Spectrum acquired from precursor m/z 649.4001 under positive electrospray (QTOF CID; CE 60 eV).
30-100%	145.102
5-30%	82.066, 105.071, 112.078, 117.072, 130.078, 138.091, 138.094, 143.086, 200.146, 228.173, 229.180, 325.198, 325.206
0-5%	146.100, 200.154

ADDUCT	[2M+H]+
FORMULA	C19H24N4O
FRAGMENTS	200.146 C14H18N+; 145.102 C11H13+; 143.086 C11H11+; 138.091 C8H12NO+; 130.078 C10H10+; 117.072 C9H9+; 112.078 C6H10NO+; 105.071 C8H9+
SMILES	Cc1ccccc1C1CC(N(C(=O)C(C)n2cncn2)C2CC2)C1
